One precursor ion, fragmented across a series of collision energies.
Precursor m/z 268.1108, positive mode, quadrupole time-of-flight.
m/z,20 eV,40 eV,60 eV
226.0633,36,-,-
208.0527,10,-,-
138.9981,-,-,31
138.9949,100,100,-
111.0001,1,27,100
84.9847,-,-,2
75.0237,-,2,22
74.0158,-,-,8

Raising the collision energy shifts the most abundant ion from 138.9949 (C7H4ClO+) to 111.0001 (C6H4Cl+).
1. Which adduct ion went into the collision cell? [M+H]+
2. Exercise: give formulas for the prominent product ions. 226.0633 C11H13ClNO2+; 138.9949 C7H4ClO+; 111.0001 C6H4Cl+; 75.0237 C6H3+
3. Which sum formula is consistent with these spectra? C14H18ClNO2
4. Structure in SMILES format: CC(C)OC1CC(NC(=O)c2ccccc2Cl)C1
